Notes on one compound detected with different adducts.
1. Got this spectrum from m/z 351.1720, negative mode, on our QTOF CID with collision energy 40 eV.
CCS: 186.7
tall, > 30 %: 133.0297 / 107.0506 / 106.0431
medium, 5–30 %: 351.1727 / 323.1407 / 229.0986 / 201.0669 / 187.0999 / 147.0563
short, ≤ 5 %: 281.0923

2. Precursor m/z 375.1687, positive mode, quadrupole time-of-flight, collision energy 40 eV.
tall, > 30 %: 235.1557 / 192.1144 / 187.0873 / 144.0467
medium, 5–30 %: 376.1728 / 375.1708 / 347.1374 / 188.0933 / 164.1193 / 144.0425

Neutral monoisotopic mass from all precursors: 352.1793 from 351.1720 as [M-H]-, 352.1795 from 375.1687 as [M+Na]+.
Formula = C21H24N2O3
Fragments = from the [M+Na]+ precursor, 347.1374 C19H20N2NaO3+; 187.0873 C11H11N2O+; 144.0467 C9H6NO+; 144.0425 C7H7NNaO+
Smiles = COc1ccccc1CC(=O)NCc1cccc(NC(=O)C2CCC2)c1
